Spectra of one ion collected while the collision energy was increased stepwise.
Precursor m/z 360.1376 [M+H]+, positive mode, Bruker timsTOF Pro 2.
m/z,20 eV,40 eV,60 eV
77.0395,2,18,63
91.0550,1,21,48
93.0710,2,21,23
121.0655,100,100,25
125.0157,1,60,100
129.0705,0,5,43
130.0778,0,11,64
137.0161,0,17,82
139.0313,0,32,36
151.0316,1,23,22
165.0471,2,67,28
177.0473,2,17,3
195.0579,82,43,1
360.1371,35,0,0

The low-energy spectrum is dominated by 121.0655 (C8H9O+), the high-energy spectrum by 125.0157 (C7H6Cl+).
- Formula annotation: C20H22ClNO3
- 2D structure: O=C(N1CCCc2occc2C1)C1(c2ccc(Cl)cc2)CCOCC1
